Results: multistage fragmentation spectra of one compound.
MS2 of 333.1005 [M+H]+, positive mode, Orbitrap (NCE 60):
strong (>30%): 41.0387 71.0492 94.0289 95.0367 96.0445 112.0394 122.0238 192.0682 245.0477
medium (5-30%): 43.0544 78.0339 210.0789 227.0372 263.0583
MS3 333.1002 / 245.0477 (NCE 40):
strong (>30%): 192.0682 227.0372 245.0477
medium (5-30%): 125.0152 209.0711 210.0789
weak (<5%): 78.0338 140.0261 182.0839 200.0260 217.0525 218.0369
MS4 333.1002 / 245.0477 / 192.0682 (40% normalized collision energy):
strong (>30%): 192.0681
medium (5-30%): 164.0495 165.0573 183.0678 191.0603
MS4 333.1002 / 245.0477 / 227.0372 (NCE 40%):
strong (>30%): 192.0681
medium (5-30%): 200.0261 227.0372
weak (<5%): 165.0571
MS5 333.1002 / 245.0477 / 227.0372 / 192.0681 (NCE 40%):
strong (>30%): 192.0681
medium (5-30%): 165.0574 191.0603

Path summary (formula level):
C17H18ClN2O3+, minus C4H8O2 gives C13H10ClN2O+, minus ClH2O gives C13H8N2+
C17H18ClN2O3+, minus C4H8O2 gives C13H10ClN2O+, minus H2O gives C13H8ClN2+, minus Cl gives C13H8N2+
{"formula": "C17H17ClN2O3", "smiles": "Cc1ccc(Cl)cc1NC(=O)c1ccnc(OC2CCOC2)c1"}
